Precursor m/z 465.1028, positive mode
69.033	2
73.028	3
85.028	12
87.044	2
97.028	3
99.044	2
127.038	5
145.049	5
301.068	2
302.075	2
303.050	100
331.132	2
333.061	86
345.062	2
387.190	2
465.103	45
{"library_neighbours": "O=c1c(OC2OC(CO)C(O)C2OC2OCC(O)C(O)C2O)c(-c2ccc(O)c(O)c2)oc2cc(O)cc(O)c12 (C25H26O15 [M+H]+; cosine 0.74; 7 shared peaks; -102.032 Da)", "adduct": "[M+H]+", "formula": "C21H20O12", "fragments": "333.061 C16H13O8+; 303.050 C15H11O7+; 145.049 C6H9O4+; 127.038 C6H7O3+; 85.028 C4H5O2+", "neutral_losses": "C5H8O4 (an anhydropentose) to 333.061; C6H10O5 (an anhydrohexose) to 303.050", "class": "Phenylpropanoids and polyketides > Flavonoids > Flavonoid glycosides", "np_class": "Shikimates and Phenylpropanoids > Flavonoids", "smiles": "O=c1c(O)c(-c2ccc(O)c(OC3OC(CO)C(O)C(O)C3O)c2)oc2cc(O)cc(O)c12", "name": "quercetin-3'-glucoside", "instrument": "Orbitrap ID-X", "collision_energy": "NCE 20"}
